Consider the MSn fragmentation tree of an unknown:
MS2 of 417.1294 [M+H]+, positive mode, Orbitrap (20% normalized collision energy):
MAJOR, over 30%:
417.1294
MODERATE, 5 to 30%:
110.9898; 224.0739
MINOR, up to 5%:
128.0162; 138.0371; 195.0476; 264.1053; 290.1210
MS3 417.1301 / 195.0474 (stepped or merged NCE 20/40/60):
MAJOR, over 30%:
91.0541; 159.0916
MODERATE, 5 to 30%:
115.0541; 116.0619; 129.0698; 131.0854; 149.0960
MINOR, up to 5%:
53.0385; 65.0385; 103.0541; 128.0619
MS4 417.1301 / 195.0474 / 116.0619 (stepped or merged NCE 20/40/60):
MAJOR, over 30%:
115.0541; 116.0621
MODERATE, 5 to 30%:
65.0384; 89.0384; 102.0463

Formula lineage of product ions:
C21H25N2O3S2+, minus C11H14N2OS gives C10H11O2S+, minus CH3O2S gives C9H8+
{"formula": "C21H24N2O3S2", "smiles": "O=C(NC1CC2CC1CN2S(=O)(=O)c1ccc2c(c1)CCCC2)c1cccs1"}
